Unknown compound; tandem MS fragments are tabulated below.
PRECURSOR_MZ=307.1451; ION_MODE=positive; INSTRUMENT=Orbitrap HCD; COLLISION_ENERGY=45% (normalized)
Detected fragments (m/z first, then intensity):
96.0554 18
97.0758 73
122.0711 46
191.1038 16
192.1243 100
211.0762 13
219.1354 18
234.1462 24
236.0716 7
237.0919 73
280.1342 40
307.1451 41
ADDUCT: [M+H]+
FORMULA: C12H18N8S
SMILES: CCNc1nc(N2CCCC2)nc(-n2cnc(SC)n2)n1
NAME: N-ETHYL-4-[3-(METHYLSULFANYL)-1H-1,2,4-TRIAZOL-1-YL]-6-(PYRROLIDIN-1-YL)-1,3,5-TRIAZIN-2-AMINE
